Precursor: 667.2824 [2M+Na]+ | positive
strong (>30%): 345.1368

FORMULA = C15H22N4O2S
INSTRUMENT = Bruker timsTOF Pro 2
COLLISION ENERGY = stepped 20/40/60 eV
CCS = 244.6
